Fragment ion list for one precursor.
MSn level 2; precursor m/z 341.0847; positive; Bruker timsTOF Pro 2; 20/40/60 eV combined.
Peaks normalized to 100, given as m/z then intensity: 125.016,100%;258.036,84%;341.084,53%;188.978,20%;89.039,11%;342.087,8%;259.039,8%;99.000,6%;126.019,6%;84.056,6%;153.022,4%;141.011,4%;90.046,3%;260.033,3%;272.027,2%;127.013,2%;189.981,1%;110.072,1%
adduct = [M+H]+
formula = C14H17ClN4O2S
smiles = Cc1cccc(Cl)c1S(=O)(=O)N1CCCC1c1nncn1C
